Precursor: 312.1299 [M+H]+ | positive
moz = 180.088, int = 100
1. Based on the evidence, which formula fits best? C12H17N5O5
2. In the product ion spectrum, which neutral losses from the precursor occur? C5H8O4 (an anhydropentose) to 180.088
3. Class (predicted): Nucleosides, nucleotides, and analogues / Purine nucleosides
4. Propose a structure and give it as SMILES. CN(C)c1nc(=O)c2ncn(C3OC(CO)C(O)C3O)c2[nH]1
5. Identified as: N,N-Dimethylguanosine
6. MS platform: Orbitrap ID-X
7. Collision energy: NCE 15%
